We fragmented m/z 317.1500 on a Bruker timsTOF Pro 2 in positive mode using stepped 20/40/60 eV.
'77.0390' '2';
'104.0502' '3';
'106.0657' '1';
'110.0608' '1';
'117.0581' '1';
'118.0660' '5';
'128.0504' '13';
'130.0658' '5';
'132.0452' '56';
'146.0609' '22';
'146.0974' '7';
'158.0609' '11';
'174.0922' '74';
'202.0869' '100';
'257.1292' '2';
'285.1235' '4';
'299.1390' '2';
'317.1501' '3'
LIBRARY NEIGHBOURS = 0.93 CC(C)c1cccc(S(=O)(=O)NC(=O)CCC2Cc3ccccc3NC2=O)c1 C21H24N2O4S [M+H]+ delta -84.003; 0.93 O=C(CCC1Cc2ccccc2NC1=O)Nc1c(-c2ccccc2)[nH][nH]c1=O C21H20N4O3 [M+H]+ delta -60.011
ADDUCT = [M+H]+
NEUTRAL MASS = 316.1423
CANDIDATE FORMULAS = C8H22FN6O4P (+1.0 ppm), C17H20N2O4 (+1.3 ppm), C15H25FN2S2 (-5.0 ppm); 46 CHNOPSFCl formulas within 10 ppm
FORMULA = C17H20N2O4
FRAGMENTS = 202.0869 C12H12NO2+; 174.0922 C11H12NO+; 132.0452 C8H6NO+
SMILES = C(=O)(OC)C1(NC(=O)CCC2Cc3ccccc3NC2=O)CC1
